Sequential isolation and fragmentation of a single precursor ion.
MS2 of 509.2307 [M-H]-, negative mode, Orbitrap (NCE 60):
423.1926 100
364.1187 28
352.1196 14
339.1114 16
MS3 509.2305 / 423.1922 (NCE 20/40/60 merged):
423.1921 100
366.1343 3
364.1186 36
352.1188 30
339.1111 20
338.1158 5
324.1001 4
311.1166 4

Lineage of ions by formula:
C29H29N6O3-, minus C4H6O2 gives C25H23N6O-
formula: C29H30N6O3
smiles: CN1CCN(c2ccc3nc(-c4ccc5nc(-c6cccc(OCCCC(=O)O)c6)[nH]c5c4)[nH]c3c2)CC1
